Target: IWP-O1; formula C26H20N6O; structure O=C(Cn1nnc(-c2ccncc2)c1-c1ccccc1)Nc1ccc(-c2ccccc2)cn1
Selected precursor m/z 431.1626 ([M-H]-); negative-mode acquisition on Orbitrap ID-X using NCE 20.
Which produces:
<mz>431.161 207.092 221.083 224.082 104.050 129.046 225.103 205.077 169.077</mz>
<intensity>100 32 23 10 10 4 2 2 2</intensity>
